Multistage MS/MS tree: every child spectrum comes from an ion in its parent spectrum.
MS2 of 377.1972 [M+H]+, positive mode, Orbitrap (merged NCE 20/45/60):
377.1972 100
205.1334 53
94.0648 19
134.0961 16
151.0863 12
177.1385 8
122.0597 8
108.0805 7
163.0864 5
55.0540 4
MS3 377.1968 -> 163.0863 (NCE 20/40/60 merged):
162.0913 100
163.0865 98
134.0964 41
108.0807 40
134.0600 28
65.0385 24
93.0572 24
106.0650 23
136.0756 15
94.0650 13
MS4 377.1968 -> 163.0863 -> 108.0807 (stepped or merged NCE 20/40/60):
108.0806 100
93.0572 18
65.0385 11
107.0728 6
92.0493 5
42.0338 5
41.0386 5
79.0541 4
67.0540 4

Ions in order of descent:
C22H25N4O2+ -(C13H14N2O)-> C9H11N2O+ -(C2HNO)-> C7H10N+
{"formula": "C22H24N4O2", "smiles": "Cn1ccc(CN2CCC(n3nc(-c4ccccc4)ccc3=O)CC2)cc1=O"}
